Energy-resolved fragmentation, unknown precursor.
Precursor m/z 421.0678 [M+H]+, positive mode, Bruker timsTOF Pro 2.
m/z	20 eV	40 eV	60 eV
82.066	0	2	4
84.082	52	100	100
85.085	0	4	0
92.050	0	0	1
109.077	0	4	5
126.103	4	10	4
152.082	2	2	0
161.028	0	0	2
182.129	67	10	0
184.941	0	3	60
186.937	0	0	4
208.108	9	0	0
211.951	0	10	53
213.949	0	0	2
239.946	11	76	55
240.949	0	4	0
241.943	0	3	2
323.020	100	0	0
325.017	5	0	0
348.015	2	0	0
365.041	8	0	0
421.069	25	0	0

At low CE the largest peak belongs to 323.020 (C14H13BrFN2O+); by high CE, 84.082 (C5H10N+) is largest.
Fragments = 323.020 C14H13BrFN2O+; 239.946 C9H4BrFNO+; 211.951 C8H4BrFN+; 182.129 C9H16N3O+; 84.082 C5H10N+
Formula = C18H18BrFN4O2
Name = 6-bromo-2-[2-(5-ethyl-1,2,4-oxadiazol-3-yl)piperidine-1-carbonyl]-4-fluoro-1H-indole
Smiles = CCc1nc(C2CCCCN2C(=O)c2cc3c(F)cc(Br)cc3[nH]2)no1
